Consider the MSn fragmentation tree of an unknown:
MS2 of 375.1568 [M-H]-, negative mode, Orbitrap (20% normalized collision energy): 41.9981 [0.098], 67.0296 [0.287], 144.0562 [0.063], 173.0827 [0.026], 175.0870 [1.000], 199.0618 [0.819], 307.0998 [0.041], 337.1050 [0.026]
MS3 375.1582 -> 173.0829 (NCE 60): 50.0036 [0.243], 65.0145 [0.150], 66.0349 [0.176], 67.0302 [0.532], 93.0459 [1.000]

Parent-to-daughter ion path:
C20H19N6O2- -(C11H10N2O2)-> C9H9N4-
Which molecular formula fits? C20H20N6O2
Structure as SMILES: C1(NC(=O)c2cccc(NC(=O)NCc3cccnc3-n3ccnc3)c2)CC1
